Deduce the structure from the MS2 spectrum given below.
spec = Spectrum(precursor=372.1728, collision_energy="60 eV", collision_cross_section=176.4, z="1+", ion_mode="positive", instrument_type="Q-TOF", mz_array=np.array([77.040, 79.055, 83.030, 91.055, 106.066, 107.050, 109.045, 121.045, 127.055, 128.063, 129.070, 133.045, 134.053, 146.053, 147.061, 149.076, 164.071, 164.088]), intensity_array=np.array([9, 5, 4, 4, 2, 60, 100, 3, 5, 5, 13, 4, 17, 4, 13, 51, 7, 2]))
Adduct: [M+H]+
Formula: C20H22FN3O3
Smiles: C1CCN(C(=O)NCc2cccc(OCC(N)=O)c2)C1c1cccc(F)c1
Name: N-{[3-(carbamoylmethoxy)phenyl]methyl}-2-(3-fluorophenyl)pyrrolidine-1-carboxamide
